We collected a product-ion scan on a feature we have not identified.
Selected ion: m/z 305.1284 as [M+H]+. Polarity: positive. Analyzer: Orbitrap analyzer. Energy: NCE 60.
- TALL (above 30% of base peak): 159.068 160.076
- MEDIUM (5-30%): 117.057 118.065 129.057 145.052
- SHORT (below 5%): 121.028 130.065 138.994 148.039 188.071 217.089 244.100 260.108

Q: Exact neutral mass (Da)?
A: 304.1212
Q: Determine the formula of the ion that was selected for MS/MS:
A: C19H17N2O2+
Q: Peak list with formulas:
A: 160.076 C10H10NO+, 159.068 C10H9NO+, 145.052 C9H7NO+, 118.065 C8H8N+, 117.057 C8H7N+
Q: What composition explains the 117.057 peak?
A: C8H7N+
Q: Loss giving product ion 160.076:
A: C9H7NO
Q: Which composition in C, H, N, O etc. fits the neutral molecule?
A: C19H16N2O2
Q: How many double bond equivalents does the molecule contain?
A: 13
Q: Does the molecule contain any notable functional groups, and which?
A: amide, methoxy, benzene ring, pyridine
Q: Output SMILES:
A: COc1ccc2nccc(C(=O)N3Cc4ccccc4C3)c2c1
